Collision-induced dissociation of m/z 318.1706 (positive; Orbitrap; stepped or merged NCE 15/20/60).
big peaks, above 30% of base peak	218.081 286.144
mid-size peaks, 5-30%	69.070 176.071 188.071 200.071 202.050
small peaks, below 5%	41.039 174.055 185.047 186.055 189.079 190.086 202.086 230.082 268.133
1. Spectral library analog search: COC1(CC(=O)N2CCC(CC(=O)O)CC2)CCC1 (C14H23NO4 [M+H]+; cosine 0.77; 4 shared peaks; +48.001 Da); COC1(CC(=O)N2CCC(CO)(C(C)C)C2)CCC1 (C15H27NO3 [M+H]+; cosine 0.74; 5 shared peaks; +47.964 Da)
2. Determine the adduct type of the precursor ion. [M+H]+
3. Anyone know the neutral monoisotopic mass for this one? 317.1627
4. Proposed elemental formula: C18H23NO4
5. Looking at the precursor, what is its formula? C18H24NO4+
6. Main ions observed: 286.144 C17H20NO3+, 218.081 C12H12NO3+, 202.050 C11H8NO3+, 200.071 C12H10NO2+, 190.086 C11H12NO2+, 188.071 C11H10NO2+, 176.071 C10H10NO2+, 69.070 C5H9+
7. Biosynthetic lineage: Alkaloids; Anthranilic acid alkaloids
8. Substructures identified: alcohol; methoxy; pyridine; furan; prenyl
9. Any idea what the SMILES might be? COc1c2c(nc3occc13)C(CC=C(C)C)(OC)C(O)CC2
10. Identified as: Haplophyllidine
11. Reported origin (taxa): Haplophyllum acutifolium
